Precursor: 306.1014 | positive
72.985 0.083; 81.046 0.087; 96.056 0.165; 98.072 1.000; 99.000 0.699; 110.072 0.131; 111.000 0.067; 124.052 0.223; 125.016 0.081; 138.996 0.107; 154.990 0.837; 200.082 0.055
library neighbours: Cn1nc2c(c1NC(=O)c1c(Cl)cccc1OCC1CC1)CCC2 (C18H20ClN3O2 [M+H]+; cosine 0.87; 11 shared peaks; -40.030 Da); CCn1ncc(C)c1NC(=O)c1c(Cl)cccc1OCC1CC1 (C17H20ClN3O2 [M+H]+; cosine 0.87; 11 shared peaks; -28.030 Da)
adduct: [M+H]+
neutral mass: 305.0931
candidate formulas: C11H17FN3O4P (+0.2 ppm), C15H16ClN3O2 (+3.3 ppm), C7H21Cl2N7S (-4.9 ppm), C11H20N3O3PS (-7.1 ppm); 50 CHNOPSFCl formulas within 10 ppm
formula: C15H16ClN3O2
fragments: 154.990 C7H4ClO2+, 99.000 C5H4Cl+, 98.072 C4H8N3+
smiles: Cn1ccnc1NC(=O)c1c(Cl)cccc1OCC1CC1
instrument: Bruker timsTOF Pro 2
collision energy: 60 eV
ccs: 168.3
